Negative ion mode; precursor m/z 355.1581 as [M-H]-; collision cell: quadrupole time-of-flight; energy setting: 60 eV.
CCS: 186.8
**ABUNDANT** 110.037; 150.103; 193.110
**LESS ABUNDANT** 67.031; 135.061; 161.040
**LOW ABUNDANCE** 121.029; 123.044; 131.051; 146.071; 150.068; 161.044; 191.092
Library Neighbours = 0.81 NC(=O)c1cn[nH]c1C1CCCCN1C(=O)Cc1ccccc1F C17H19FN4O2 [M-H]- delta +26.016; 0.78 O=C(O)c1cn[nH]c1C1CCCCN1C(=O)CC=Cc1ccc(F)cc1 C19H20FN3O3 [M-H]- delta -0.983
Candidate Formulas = C16H30F2O2S2 (-0.4 ppm), C19H21FN4O2 (+1.5 ppm), C9H22F2N10OS (-3.7 ppm), C14H30ClN2O4P (+6.2 ppm), C15H27ClF2N2O3 (-6.9 ppm); 63 CHNOPSFCl formulas within 10 ppm
Formula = C19H21FN4O2
Smiles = c1(C=CCC(=O)N2CCCCC2c2[nH]ncc2C(N)=O)cccc(F)c1
Name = 5-{1-[4-(3-fluorophenyl)but-3-enoyl]piperidin-2-yl}-1H-pyrazole-4-carboxamide
